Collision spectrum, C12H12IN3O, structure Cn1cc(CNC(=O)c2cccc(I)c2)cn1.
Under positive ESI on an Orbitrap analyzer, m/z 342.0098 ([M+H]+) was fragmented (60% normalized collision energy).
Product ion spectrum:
42.0339 3
54.0338 6
68.0495 2
83.0604 7
95.0605 100
230.9321 7
